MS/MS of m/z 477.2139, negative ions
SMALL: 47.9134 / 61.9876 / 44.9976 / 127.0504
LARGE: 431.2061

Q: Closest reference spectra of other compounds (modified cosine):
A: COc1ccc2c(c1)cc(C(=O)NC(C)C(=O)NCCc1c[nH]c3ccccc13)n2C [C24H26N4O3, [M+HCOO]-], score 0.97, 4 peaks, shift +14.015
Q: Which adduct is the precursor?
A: [M+HCOO]-
Q: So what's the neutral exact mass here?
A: 432.2161
Q: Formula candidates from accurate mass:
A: C17H38ClN2O6P (+0.2 ppm), C15H34F2N6O2S2 (+1.0 ppm), C25H28N4O3 (-1.0 ppm), C22H37FO3S2 (-2.6 ppm); 62 CHNOPSFCl formulas within 5 ppm
Q: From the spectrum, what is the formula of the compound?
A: C25H28N4O3
Q: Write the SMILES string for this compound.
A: CCC(NC(=O)c1cc2cc(OC)ccc2n1C)C(=O)NCCc1c[nH]c2ccccc12
Q: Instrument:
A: Orbitrap ID-X
Q: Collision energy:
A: NCE 15%
